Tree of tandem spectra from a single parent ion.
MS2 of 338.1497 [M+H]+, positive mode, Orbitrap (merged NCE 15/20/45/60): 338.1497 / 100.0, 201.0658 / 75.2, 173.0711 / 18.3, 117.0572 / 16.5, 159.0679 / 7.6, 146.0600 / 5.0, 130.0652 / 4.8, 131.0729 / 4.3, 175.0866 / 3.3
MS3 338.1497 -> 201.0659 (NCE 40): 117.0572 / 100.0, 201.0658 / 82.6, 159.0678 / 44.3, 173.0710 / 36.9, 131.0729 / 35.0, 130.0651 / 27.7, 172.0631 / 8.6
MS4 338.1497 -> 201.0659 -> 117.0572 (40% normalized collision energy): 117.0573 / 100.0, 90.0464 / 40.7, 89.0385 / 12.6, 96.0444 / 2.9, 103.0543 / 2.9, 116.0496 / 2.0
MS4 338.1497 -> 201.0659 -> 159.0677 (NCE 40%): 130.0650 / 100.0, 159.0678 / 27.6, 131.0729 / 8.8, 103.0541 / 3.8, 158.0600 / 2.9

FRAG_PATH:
C19H20N3O3+ -(C8H11NO)-> C11H9N2O2+ -(C3H2NO2)-> C8H7N+
C19H20N3O3+ -(C8H11NO)-> C11H9N2O2+ -(CNO)-> C10H9NO+
Molecular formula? C19H19N3O3
Proposed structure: CCOc1ccc(NC(=O)NCc2ccnc(-c3ccco3)c2)cc1
